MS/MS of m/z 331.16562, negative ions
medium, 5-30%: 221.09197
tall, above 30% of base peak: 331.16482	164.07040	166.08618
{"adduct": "[M-H]-", "neutral_mass": "332.1736", "candidate_formulas": "C14H28F3O3P (+0.2 ppm), C19H25FN2S (+2.0 ppm), C18H24N2O4 (-2.1 ppm), C8H26Cl2N10 (+3.0 ppm), C13H27F3N2O2S (-4.9 ppm); 18 CHNOPSFCl formulas within 5 ppm", "formula": "C18H24N2O4", "precursor_ion": "C18H23N2O4-", "smiles": "COC(=O)c1ccc(NC(=O)CNC(=O)C2CCCCC2)c(C)c1", "instrument": "Orbitrap ID-X", "collision_energy": "NCE 20"}
